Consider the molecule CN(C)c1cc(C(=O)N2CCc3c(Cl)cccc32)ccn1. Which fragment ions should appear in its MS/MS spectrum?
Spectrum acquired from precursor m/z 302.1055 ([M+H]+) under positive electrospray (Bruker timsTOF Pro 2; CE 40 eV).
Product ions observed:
m/z|Rel. Int.|Ion
122.0847|100|C7H10N2+
302.1061|25|C16H17ClN3O+
107.0615|10|
121.0771|9|
80.0507|6|C5H6N+
135.0561|5|C7H7N2O+
94.0663|5|
151.0878|4|
152.0270|3|C8H7ClN+
300.0890|2|
Collision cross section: 175.5
